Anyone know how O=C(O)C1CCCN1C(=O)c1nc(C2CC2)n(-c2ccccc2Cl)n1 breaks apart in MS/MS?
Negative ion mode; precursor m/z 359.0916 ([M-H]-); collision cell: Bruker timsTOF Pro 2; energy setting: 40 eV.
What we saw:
mz,intensity
279.1248,999
277.1085,423
182.0738,281
181.0645,236
203.0941,205
157.0774,87
184.0888,75
129.0694,49
145.0415,47
159.0542,47
280.1228,45
140.0513,38
230.0953,36
147.0823,34
212.0858,30
218.0470,27
